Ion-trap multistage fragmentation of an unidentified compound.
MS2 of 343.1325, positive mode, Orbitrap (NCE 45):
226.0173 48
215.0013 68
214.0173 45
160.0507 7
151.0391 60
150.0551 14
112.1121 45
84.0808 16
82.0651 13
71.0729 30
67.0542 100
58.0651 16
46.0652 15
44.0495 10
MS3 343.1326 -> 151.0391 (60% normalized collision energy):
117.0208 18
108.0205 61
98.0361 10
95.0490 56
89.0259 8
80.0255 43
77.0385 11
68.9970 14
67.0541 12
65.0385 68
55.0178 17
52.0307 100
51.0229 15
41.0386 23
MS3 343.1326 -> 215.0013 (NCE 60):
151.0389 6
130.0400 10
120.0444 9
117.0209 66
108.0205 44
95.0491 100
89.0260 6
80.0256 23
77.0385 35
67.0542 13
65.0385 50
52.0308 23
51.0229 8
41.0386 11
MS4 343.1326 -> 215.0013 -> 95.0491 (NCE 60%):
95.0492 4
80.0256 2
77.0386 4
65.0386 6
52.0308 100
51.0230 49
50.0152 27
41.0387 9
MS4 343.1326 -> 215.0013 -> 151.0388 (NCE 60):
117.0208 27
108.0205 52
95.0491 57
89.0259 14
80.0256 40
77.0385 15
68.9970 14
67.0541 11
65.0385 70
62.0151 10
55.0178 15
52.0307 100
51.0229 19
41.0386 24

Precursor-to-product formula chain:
C15H23N2O5S+ -(C7H16N2O2S)-> C8H7O3+
C15H23N2O5S+ -(C7H16N2)-> C8H7O5S+ -(C2O4S)-> C6H7O+
C15H23N2O5S+ -(C7H16N2)-> C8H7O5S+ -(O2S)-> C8H7O3+
1. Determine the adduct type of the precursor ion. [M+H]+
2. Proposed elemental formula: C15H22N2O5S
3. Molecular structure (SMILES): COc1ccc(C(=O)O)c(S(=O)(=O)NCC2CC(N(C)C)C2)c1
